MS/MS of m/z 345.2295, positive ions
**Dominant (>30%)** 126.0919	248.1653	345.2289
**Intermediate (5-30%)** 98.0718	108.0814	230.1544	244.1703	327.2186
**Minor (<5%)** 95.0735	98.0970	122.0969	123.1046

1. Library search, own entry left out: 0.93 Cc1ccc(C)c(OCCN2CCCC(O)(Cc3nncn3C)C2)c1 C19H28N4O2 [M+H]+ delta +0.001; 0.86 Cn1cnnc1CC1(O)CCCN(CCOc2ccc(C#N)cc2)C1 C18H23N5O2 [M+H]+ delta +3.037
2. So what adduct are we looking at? [M+H]+
3. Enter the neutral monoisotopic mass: 344.2212
4. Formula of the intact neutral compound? C19H28N4O2
5. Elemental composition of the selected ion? C19H29N4O2+
6. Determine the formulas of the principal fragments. 327.2186 C19H27N4O+, 248.1653 C15H22NO2+, 244.1703 C16H22NO+, 126.0919 C7H12NO+, 98.0718 C4H8N3+
7. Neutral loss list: H2O (water) to 327.2186
8. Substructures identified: alcohol, tertiary amine, benzene ring, piperidine
9. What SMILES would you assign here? CCc1cccc(OCCN2CCCC(O)(Cc3nncn3C)C2)c1
10. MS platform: Bruker timsTOF Pro 2
11. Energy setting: 20/40/60 eV combined
12. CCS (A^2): 182.8
